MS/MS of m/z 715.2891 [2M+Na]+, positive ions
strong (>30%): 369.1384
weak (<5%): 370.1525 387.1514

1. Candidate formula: C19H20F2N2O2
2. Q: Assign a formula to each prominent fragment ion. 369.1384 C19H20F2N2NaO2+
3. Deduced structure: COc1ccc(CC(=O)N2CCN(c3ccccc3F)CC2)cc1F
4. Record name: 2-(3-fluoro-4-methoxyphenyl)-1-[4-(2-fluorophenyl)piperazin-1-yl]ethan-1-one
5. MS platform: Bruker timsTOF Pro 2
6. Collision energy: 60 eV
7. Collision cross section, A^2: 269.4
